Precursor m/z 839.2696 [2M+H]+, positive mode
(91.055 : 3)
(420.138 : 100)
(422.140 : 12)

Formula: C23H21N3O3S
Give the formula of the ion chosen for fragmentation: C46H43N6O6S2+
Top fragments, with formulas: 91.055 C7H7+
Please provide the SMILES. Cc1c(O)ccc2c(CSc3nnc(C4CC4)n3Cc3ccccc3)cc(=O)oc12
Instrument: Bruker timsTOF Pro 2
Collision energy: 40 eV
Collision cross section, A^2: 279.6
